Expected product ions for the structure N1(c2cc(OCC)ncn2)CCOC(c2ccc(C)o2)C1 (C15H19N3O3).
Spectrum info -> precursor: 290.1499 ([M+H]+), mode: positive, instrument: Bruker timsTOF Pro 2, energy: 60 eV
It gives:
68.0136 / 74, 77.0394 / 14, 79.0297 / 12, 94.0292 / 100, 95.0268 / 11, 96.0322 / 9, 97.0403 / 9, 107.0499 / 11, 110.0477 / 18, 110.0716 / 11, 111.0541 / 32, 121.0401 / 9, 124.0512 / 28, 138.0663 / 14, 174.0665 / 12
Collision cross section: 168.6
